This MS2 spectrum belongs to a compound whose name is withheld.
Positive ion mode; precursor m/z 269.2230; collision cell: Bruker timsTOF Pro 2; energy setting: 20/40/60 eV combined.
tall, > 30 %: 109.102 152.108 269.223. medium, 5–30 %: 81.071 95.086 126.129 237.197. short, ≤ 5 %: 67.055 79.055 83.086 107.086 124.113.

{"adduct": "[M+H]+", "formula": "C15H28N2O2", "smiles": "COCC(NC(=O)N1CC2CCCCC2C1)C(C)C"}
